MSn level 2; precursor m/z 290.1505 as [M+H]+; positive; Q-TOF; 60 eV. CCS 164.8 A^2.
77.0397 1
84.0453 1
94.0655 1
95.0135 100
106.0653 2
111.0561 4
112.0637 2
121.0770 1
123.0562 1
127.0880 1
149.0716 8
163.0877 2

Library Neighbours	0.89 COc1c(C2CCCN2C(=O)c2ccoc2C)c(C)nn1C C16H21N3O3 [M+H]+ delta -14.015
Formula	C15H19N3O3
Precursor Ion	C15H20N3O3+
Fragments	149.0716 C8H9N2O+; 111.0561 C5H7N2O+; 95.0135 C5H3O2+
Smiles	COc1c(C2CCCN2C(=O)c2ccoc2)c(C)nn1C
Name	4-[1-(furan-3-carbonyl)pyrrolidin-2-yl]-5-methoxy-1,3-dimethyl-1H-pyrazole
